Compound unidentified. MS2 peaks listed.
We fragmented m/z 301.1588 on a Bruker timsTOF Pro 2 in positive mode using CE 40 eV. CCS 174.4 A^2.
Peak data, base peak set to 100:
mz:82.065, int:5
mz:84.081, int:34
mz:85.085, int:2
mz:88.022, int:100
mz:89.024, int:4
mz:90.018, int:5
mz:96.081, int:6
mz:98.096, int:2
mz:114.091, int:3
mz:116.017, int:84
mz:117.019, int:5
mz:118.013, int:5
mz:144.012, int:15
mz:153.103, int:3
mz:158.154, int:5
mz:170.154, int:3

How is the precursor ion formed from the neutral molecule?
[M+H]+
Parent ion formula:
C14H25N2O3S+
From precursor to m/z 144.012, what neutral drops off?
C9H19NO
Peaks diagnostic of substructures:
84.081 = tetrahydropyridinium (piperidine type)
What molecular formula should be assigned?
C14H24N2O3S
Which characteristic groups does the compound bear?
amide, lactam, thioether, piperidine
Structural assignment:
CC(C)COC1CCN(C(=O)CN2CSCC2=O)CC1
